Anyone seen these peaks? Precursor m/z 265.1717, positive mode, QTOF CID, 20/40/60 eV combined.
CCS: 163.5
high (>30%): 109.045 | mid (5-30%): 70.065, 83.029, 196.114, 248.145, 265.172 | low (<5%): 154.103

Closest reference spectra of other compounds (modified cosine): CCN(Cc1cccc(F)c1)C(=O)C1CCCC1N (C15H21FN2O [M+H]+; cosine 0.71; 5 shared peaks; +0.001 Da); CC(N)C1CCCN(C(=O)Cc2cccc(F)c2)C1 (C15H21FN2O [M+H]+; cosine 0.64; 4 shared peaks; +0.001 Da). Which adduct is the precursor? [M+H]+. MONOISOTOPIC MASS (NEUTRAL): 264.1638. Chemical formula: C15H21FN2O. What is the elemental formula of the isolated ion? C15H22FN2O+. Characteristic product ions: 109.045 = fluorobenzyl. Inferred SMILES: CCN(Cc1cccc(F)c1)C(=O)CC1(N)CCC1.
